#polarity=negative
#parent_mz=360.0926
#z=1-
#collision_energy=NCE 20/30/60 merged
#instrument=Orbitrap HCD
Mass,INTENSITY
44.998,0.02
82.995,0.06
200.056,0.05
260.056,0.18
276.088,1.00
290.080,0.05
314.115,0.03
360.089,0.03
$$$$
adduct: [M-H]-
candidate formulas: C19H15N5OS (+0.4 ppm), C15H20FNO6S (+0.9 ppm), C14H18F2N3O4P (-1.2 ppm), C11H19N7O3S2 (+2.2 ppm); 48 CHNOPSFCl formulas within 5 ppm
formula: C19H15N5OS
fragments: 276.088 C15H10N5O-
smiles: Cc1nn(-c2ccccc2)c2nc3c(cc12)C(=O)NC(c1cccs1)N3
